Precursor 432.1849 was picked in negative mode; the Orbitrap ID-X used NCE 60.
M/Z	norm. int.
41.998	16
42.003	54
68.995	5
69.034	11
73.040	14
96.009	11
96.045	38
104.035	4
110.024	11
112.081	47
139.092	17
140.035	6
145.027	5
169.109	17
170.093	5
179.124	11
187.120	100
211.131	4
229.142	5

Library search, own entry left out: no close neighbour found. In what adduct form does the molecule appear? [M-H]-. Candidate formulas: C15H27N7O8 (+0.2 ppm), C16H26ClF2N9O (+1.1 ppm), C18H38Cl2NO4P (+1.4 ppm), C17H34Cl2FN3O4 (+2.6 ppm); 66 CHNOPSFCl formulas within 5 ppm. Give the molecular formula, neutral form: C15H27N7O8. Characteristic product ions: 41.998 = cyanate. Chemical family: Amino acids, peptides, and analogues. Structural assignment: NC(N)=NCCCC(N)C(=O)NCC(=O)NC(CC(=O)O)C(=O)NC(CO)C(=O)O. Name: Arg-gly-asp-ser.
